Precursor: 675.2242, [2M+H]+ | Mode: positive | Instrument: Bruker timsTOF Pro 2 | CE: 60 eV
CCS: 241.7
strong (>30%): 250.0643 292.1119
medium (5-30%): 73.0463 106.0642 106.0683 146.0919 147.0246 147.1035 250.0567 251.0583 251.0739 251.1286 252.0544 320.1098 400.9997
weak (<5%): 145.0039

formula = C15H19N3O4S
fragments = 250.0643 C11H12N3O2S+, 106.0642 C7H8N+
smiles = CCC(Cc1ccc(NS(=O)(=O)c2cn[nH]c2C)cc1)C(=O)O
